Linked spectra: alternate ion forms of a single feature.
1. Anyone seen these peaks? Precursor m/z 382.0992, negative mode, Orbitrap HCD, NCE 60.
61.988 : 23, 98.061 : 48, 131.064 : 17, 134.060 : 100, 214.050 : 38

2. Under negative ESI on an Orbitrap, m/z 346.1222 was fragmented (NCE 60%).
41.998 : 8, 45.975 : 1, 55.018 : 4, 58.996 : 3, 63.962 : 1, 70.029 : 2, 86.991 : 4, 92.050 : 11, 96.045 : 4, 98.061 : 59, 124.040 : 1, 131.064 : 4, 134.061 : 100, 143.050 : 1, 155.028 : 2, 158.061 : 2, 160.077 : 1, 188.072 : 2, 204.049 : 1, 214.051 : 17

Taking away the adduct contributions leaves 347.1298 from 382.0992 as [M+Cl]-, 347.1295 from 346.1222 as [M-H]-.
FORMULA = C17H21N3O3S
FRAGMENTS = from the [M-H]- precursor, 214.051 C12H8NO3-; 134.061 C8H8NO-; 98.061 C5H8NO-; 92.050 C6H6N-; 41.998 CNO-
SMILES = CCN=C1SC(CC(=O)Nc2ccc(C(C)=O)cc2)C(=O)N1CC
